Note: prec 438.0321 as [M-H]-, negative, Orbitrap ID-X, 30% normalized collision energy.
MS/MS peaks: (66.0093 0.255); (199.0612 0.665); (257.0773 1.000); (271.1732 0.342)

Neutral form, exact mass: 439.0392
Ion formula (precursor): C18H13BrN7O2-
What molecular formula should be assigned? C18H14BrN7O2
In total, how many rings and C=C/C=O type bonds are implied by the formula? 15
Substructure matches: methoxy; aniline nitrogen; benzene ring; aryl bromide
Annotated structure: c12nonc1nc(Nc1ccccc1OC)c(NN=Cc1ccc(Br)cc1)n2
